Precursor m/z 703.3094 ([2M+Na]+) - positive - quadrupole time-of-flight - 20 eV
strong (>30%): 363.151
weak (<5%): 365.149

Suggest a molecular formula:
C17H22F2N2O3
